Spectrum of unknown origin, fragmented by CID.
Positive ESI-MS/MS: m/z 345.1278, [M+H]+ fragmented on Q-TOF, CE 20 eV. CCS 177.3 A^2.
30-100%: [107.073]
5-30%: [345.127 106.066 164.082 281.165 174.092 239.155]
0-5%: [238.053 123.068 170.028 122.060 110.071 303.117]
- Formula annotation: C18H20N2O3S
- Proposed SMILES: CC(=O)N1CCCc2ccc(S(=O)(=O)Nc3ccc(C)cc3)cc21
